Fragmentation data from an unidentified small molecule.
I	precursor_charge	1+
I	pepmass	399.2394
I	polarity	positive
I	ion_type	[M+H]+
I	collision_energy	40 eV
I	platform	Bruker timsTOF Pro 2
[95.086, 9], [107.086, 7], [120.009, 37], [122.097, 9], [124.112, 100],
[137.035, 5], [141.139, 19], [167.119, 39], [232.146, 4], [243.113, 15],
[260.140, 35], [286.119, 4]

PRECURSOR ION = C22H31N4O3+
FRAGMENTS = 167.119 C9H15N2O+, 124.112 C8H14N+, 120.009 C6H2NO2+
FORMULA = C22H30N4O3
RDBE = 10
SMILES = NC(=O)c1c[nH]c(C(=O)N2CCC(C3(NC(=O)CC4CC4C4CC4)CC3)CC2)c1
